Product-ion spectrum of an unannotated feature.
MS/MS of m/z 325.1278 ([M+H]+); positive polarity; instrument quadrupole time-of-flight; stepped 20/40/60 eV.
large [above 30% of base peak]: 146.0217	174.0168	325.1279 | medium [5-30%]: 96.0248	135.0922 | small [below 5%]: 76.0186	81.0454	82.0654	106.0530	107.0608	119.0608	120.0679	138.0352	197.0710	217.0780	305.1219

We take [M+H]+, so the intact neutral weighs 325.1278 - 1.0073 = 324.1205 Da.
Formula: C15H15F3N4O, +2.2 ppm, RDBE 9 (one of 53 candidates at 10 ppm).
Fragment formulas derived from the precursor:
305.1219 C15H15F2N4O+, loss of hydrogen fluoride (FH)
217.0780 C12H10FN2O+, loss of C3H6F2N2
174.0168 C7H3F3NO+, loss of C8H13N3
146.0217 C6H3F3N+, loss of C9H13N3O
135.0922 C8H11N2+, loss of C7H5F3N2O
107.0608 C6H7N2+, loss of C9H9F3N2O
Output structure O=C(c1cccnc1C(F)(F)F)N1CCC(c2ncc[nH]2)CC1, formula C15H15F3N4O.
